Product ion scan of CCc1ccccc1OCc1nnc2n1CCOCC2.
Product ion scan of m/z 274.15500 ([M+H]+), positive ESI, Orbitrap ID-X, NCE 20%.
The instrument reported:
| Ion m/z | rel_int | assignment |
| --- | --- | --- |
| 274.15454 | 999 | C15H20N3O2+ |
| 153.08952 | 687 | C7H11N3O+ |
| 152.08176 | 145 | C7H10N3O+ |
| 123.07906 | 44 | C6H9N3+ |
